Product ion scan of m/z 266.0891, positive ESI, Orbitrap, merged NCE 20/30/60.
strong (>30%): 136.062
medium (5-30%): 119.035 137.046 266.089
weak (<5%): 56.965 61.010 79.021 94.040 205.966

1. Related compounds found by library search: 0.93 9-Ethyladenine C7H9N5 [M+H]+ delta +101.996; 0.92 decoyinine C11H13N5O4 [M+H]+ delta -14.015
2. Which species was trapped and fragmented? [M+H]+
3. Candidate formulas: C5H14F3N5O2S (-0.8 ppm), C11H7N9 (-2.3 ppm), C10H11N5O4 (+2.7 ppm), C8H13F2N5OS (+3.5 ppm); 11 CHNOPSFCl formulas within 5 ppm
4. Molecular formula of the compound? C10H11N5O4
5. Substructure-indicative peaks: 136.062 = protonated adenine
6. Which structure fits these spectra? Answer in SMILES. Nc1ncnc2c1ncn2C(C=O)OC(C=O)CO
7. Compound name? Adenosine dialdehyde
